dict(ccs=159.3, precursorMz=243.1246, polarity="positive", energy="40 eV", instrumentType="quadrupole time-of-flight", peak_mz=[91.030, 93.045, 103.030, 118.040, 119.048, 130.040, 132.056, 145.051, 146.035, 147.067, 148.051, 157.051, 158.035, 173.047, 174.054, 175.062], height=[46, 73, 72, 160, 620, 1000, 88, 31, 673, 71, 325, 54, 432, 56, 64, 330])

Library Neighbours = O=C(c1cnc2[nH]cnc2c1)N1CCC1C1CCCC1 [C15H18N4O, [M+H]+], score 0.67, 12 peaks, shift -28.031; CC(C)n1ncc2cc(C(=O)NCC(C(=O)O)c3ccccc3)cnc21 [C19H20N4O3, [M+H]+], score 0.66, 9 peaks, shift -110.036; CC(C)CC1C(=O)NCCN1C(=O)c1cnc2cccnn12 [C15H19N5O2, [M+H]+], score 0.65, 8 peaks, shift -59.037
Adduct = [M+H]+
Neutral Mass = 242.1168
Formula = C13H14N4O
Fragments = 158.035 C8H4N3O+; 146.035 C7H4N3O+; 130.040 C7H4N3+
Rdbe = 9
Smiles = O=C(c1cnn2ccncc12)N1CCC12CCC2
